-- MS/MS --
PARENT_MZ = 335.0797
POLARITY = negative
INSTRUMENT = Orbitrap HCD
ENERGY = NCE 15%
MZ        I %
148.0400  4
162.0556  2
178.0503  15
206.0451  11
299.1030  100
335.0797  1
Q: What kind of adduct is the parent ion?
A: [M+Cl]-
Q: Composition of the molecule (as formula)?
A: C16H16N2O4
Q: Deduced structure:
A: O=C(Nc1ccccc1)C(O)C(O)C(=O)Nc1ccccc1
